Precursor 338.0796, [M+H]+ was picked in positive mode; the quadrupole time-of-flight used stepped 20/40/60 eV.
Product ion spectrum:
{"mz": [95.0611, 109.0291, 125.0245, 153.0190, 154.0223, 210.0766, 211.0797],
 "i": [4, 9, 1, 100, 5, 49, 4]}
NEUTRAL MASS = 337.0717
PRECURSOR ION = C16H17ClNO5+
FRAGMENTS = 210.0766 C10H12NO4+; 153.0190 C7H5O4+; 109.0291 C6H5O2+
FORMULA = C16H16ClNO5
RDBE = 9
GROUPS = carboxylic acid; amide; benzene ring; furan; aryl chloride
SMILES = Cc1cc(C(=O)O)oc1C(=O)NCC(C)Oc1cccc(Cl)c1
